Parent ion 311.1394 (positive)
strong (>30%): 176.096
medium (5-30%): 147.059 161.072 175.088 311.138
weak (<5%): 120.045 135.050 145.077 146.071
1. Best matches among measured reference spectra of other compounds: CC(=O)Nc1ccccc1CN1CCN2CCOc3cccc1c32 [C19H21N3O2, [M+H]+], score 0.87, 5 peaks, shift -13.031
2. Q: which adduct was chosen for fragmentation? [M+H]+
3. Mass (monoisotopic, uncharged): 310.1317
4. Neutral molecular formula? C18H18N2O3
5. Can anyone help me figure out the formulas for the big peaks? 176.096 C10H12N2O+; 175.088 C10H11N2O+; 161.072 C9H9N2O+
6. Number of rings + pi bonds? 11
7. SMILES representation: OC(=O)c1cccc(CN2CCN3CCOc4cccc2c43)c1
8. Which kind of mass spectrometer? Bruker timsTOF Pro 2
9. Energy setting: 20/40/60 eV combined
10. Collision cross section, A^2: 172.6
